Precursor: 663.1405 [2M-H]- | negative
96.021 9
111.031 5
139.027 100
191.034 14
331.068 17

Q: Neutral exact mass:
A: 332.0743
Q: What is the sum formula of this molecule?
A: C15H13FN4O2S
Q: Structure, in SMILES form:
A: Cc1sc(C(=O)NCc2n[nH]c(=O)[nH]2)cc1-c1ccc(F)cc1
Q: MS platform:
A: Bruker timsTOF Pro 2
Q: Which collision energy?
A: 60 eV
Q: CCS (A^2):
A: 232.3
